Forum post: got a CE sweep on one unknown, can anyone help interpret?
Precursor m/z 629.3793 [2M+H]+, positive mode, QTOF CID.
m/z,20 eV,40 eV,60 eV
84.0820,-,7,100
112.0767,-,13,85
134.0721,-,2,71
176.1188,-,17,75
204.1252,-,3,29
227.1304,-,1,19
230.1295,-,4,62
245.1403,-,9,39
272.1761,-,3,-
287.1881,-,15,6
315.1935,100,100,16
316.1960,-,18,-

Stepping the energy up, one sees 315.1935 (C16H23N6O+) lose its lead to 84.0820 (C5H10N+).
Give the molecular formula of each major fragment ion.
315.1935 C16H23N6O+; 204.1252 C10H14N5+; 112.0767 C6H10NO+; 84.0820 C5H10N+
Give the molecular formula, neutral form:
C16H22N6O
Canonical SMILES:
CC(C)n1nnnc1-c1cccc(NC(=O)C2CCCNC2)c1
